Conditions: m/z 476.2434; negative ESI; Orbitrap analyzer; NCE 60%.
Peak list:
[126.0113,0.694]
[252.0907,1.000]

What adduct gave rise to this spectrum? [M-H]-. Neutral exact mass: 477.2507. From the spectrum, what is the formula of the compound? C24H36ClN5O3. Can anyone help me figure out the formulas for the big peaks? 252.0907 C12H15ClN3O-; 126.0113 C6H5ClN-. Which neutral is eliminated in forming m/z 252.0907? C12H20N2O2. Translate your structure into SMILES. CCC(CC)C(=O)N1CCC(NC(=O)N2CCN(CC(=O)Nc3ccccc3Cl)CC2)CC1.
